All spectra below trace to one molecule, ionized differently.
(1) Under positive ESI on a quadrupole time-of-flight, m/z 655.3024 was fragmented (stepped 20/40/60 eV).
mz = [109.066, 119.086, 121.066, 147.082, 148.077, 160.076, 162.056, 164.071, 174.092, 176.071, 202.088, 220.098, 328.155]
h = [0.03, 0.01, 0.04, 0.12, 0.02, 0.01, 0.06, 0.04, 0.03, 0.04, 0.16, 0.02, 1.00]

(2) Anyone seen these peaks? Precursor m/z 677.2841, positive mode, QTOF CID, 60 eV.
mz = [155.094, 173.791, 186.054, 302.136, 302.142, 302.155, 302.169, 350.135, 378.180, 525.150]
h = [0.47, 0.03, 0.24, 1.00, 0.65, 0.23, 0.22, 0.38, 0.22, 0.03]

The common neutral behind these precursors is 327.1476 from 655.3024 as [2M+H]+, 327.1474 from 677.2841 as [2M+Na]+.
Question: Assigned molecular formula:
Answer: C19H21NO4
Question: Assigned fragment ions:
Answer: from the [2M+Na]+ precursor, 350.135 C19H21NNaO4+, 186.054 C11H8NO2+, 155.094 C8H13NO2+
Question: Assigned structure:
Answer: Cc1ccccc1OCC(O)COc1ccc2c(c1)CCC(=O)N2
Question: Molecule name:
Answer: 6-[2-hydroxy-3-(2-methylphenoxy)propoxy]-1,2,3,4-tetrahydroquinolin-2-one
